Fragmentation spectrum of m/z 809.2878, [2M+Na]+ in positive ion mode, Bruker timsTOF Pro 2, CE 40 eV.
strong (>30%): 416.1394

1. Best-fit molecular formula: C22H20FN3O3
